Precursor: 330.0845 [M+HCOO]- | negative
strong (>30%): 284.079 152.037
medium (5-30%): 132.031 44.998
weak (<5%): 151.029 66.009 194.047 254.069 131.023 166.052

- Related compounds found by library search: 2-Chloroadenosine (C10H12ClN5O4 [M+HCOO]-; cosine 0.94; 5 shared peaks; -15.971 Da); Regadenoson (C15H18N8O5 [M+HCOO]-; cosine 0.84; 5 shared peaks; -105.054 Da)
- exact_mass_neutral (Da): 285.0873
- Which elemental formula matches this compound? C10H12FN5O4
- What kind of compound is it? Purine nucleosides
- Which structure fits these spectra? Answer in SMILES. Nc1nc(F)nc2c1ncn2C1OC(CO)C(O)C1O
- Compound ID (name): Fludarabine
- Instrument: Orbitrap ID-X
- Which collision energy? NCE 15/20/60 merged
